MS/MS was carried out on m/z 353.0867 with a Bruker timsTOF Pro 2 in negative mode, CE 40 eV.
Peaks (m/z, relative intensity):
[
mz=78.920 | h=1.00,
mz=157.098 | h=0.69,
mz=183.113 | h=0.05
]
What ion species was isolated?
[M-H]-
Which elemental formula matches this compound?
C16H23BrN2O2
Proposed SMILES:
CC(Cc1ccc(Br)cc1)NC(=O)CNC(=O)C(C)(C)C
